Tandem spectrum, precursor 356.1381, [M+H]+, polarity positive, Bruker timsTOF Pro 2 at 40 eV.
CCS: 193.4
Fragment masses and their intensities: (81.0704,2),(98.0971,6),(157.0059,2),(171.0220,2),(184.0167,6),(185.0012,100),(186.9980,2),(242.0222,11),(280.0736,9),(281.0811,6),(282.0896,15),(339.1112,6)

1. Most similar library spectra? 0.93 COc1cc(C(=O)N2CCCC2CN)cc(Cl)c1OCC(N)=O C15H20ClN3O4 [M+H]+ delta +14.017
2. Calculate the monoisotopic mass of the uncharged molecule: 355.1299
3. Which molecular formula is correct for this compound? C16H22ClN3O4
4. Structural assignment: COc1cc(C(=O)N2CCCCC2CN)cc(Cl)c1OCC(N)=O
